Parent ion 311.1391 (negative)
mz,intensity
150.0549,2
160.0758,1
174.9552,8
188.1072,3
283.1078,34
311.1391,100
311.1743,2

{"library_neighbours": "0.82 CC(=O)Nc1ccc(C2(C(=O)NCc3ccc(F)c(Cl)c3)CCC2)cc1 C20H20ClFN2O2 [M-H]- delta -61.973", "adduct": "[M-H]-", "neutral_mass": "312.1474", "formula": "C18H20N2O3", "fragments": "283.1078 C16H15N2O3-", "neutral_losses": "C2H4 (ethylene) to 283.1078", "name": "1-(4-ACETAMIDOPHENYL)-N-[(FURAN-2-YL)METHYL]CYCLOBUTANE-1-CARBOXAMIDE", "smiles": "c1(C2(C(=O)NCc3ccco3)CCC2)ccc(NC(C)=O)cc1", "instrument": "Orbitrap ID-X", "collision_energy": "NCE 20"}
